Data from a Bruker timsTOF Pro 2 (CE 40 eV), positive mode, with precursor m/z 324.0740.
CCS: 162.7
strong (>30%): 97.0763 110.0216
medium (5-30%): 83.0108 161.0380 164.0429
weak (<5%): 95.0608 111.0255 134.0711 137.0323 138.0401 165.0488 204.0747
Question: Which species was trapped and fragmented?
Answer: [M+H]+
Question: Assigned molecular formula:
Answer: C10H12F3N5O2S
Question: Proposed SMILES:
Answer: Cc1cnn(C)c1S(=O)(=O)Nc1cnn(CC(F)(F)F)c1
